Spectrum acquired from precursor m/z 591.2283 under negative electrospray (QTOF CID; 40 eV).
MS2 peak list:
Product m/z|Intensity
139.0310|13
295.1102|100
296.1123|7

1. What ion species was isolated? [2M-H]-
2. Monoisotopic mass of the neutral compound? 296.1172
3. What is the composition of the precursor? C28H33F2N4O8-
4. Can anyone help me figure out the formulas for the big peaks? 295.1102 C14H16FN2O4-; 139.0310 C6H4FN2O-
5. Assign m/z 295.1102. C14H16FN2O4-
6. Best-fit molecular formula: C14H17FN2O4
7. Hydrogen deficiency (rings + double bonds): 7
8. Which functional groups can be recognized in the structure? carboxylic acid, amide, pyridine, aryl fluoride
9. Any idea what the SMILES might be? O=C(NCC(C(=O)O)C1CCOCC1)c1cncc(F)c1
